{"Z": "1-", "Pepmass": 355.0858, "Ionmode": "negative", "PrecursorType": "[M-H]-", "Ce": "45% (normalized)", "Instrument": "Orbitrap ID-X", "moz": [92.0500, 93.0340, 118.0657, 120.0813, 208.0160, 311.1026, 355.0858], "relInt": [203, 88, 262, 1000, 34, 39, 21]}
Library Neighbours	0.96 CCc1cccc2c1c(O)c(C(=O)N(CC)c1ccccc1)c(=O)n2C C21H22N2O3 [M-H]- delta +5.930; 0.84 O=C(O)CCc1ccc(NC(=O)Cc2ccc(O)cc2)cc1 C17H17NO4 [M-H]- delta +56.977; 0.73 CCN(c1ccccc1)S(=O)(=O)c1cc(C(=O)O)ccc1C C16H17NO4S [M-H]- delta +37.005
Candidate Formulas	C19H17ClN2O3 (+0.9 ppm), C14H20ClF3N2OS (-1.7 ppm), C9H14F6N4O4 (+3.2 ppm), C15H10F2N8O (-4.2 ppm); 56 CHNOPSFCl formulas within 5 ppm
Formula	C19H17ClN2O3
Class	Benzene and substituted derivatives / Anilides
Smiles	CCN(C(=O)c1c(O)c2c(Cl)cccc2n(C)c1=O)c1ccccc1
Name	Laquinimod
